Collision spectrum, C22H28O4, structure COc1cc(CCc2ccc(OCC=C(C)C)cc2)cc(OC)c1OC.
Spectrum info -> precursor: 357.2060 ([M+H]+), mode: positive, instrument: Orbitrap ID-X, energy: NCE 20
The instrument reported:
69.070 8
121.065 100
151.076 4
195.102 58
289.144 75
301.144 2
